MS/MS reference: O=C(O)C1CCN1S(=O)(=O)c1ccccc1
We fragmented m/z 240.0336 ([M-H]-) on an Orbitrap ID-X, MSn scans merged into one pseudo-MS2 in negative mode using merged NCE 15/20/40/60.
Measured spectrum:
41.0031=2 = C2HO-,43.0187=6 = C2H3O-,71.0133=100 = C3H3O2-,92.0504=3,156.0122=6 = C6H6NO2S-,212.0380=4 = C9H10NO3S-,240.0328=3 = C10H10NO4S-
